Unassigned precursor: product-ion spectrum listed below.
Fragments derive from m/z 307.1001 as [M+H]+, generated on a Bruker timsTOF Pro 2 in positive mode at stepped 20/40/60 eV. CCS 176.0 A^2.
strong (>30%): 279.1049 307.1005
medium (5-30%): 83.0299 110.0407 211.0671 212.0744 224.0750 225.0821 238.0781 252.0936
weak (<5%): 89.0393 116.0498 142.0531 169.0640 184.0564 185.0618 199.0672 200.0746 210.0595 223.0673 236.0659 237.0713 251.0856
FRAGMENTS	279.1049 C16H12FN4+; 212.0744 C13H9FN2+; 211.0671 C13H8FN2+; 210.0595 C13H7FN2+; 200.0746 C12H9FN2+
NEUTRAL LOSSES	CO (carbon monoxide) to 279.1049
FORMULA	C17H11FN4O
GROUPS	benzene ring; imidazole; aryl fluoride
SMILES	c1cc(Oc2cnccn2)ccc1-c1nc2ccc(F)cc2[nH]1
